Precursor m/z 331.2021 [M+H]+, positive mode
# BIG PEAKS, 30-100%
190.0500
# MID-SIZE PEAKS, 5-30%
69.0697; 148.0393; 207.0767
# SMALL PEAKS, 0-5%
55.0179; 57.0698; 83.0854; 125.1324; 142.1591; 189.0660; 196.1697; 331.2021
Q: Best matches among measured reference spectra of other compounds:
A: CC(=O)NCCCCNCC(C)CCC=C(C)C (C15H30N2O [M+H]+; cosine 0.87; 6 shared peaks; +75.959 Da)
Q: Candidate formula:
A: C19H26N2O3
Q: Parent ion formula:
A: C19H27N2O3+
Q: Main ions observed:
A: 207.0767 C10H11N2O3+, 190.0500 C10H8NO3+, 148.0393 C8H6NO2+, 83.0854 C6H11+, 69.0697 C5H9+
Q: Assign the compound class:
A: Benzoxazolones
Q: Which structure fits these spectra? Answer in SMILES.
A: CC1CC(NC(=O)CCn2c(=O)oc3ccccc32)CC(C)(C)C1
Q: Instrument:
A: Orbitrap ID-X
Q: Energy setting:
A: 30% (normalized)
